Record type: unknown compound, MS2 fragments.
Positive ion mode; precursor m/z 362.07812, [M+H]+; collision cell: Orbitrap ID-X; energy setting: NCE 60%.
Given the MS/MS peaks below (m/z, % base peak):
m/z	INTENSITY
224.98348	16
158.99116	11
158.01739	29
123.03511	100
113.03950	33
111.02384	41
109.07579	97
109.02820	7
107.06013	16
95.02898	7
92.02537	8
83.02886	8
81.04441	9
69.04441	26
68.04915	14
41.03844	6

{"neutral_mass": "361.0708", "precursor_ion": "C14H15F3N3O3S+", "fragments": "224.98348 C7H4F3O3S+, 109.07579 C6H9N2+, 69.04441 C3H5N2+", "formula": "C14H14F3N3O3S", "rdbe": "8", "groups": "sulfonamide; benzene ring; imidazole; trifluoromethyl", "smiles": "FC(F)(F)Oc1ccccc1S(=O)(=O)N1CC(Cn2ccnc2)C1"}
